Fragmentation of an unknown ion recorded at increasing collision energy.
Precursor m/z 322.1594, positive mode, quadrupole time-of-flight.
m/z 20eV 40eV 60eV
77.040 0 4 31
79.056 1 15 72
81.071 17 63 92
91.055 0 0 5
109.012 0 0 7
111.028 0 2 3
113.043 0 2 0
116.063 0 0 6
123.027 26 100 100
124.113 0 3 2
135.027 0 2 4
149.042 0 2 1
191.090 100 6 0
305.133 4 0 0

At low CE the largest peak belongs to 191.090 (C12H15S+); by high CE, 123.027 (C7H7S+) is largest.
{"adduct": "[M+H]+", "fragments": "191.090 C12H15S+; 123.027 C7H7S+; 81.071 C6H9+; 79.056 C6H7+; 77.040 C6H5+", "formula": "C16H23N3O2S", "smiles": "S(c1ccccc1)C1(CNC(C)C(=O)NC(N)=O)CCCC1"}
